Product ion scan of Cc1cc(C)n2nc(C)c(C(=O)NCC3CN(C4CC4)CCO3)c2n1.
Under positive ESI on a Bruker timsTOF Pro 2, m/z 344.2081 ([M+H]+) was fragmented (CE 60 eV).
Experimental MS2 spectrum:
```
93.0454 (rel. int. 3.2) C5H5N2+
107.0612 (rel. int. 11.1) C6H7N2+
133.0767 (rel. int. 26.3) C8H9N2+
134.0747 (rel. int. 6.7)
160.0878 (rel. int. 18.3) C9H10N3+
188.0826 (rel. int. 100.0) C10H10N3O+
```
CCS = 182.7
